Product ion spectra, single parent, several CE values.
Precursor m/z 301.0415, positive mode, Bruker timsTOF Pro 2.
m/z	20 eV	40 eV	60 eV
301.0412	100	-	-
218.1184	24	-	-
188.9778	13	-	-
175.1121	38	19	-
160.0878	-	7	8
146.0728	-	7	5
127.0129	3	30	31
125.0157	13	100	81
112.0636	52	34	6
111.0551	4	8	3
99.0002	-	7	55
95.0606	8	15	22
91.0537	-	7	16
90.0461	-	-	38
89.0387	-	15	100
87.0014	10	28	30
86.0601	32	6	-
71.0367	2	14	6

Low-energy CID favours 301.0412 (C12H14ClN2O3S+), whereas high-energy CID favours 89.0387 (C7H5+).
{"adduct": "[M+H]+", "fragments": "188.9778 C7H6ClO2S+; 125.0157 C7H6Cl+; 112.0636 C5H8N2O+; 95.0606 C5H7N2+; 91.0537 C7H7+; 90.0461 C7H6+; 89.0387 C7H5+", "formula": "C12H13ClN2O3S", "smiles": "S(=O)(=O)(Nc1onc(C)c1C)c1ccc(C)c(Cl)c1"}
